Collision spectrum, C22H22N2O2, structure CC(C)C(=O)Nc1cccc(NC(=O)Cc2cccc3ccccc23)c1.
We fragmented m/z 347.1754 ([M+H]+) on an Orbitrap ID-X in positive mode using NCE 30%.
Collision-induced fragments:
109.0759 27
110.0599 5
141.0698 43
143.0855 4
179.1179 100
277.1337 22
329.1647 12
347.1750 29
